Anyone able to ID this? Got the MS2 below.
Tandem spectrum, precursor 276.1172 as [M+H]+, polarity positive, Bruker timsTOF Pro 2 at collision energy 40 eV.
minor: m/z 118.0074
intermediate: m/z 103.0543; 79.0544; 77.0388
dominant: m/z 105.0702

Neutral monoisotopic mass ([M+H]+): 276.1172 - 1.0073 = 275.1099 Da
26 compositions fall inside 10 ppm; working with C14H17N3OS (+2.5 ppm; RDBE 8).
So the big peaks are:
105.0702 C8H9+, loss of C6H9N3OS
103.0543 C8H7+, loss of C6H11N3OS
79.0544 C6H7+, loss of C8H11N3OS
77.0388 C6H5+, loss of C8H13N3OS; phenyl
Annotation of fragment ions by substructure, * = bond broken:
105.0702 *CCc1ccccc1
103.0543 *CCc1ccccc1
79.0544 *c1ccccc1
77.0388 *c1ccccc1
Output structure CC=CCSc1n[nH]c(=O)n1CCc1ccccc1, formula C14H17N3OS.
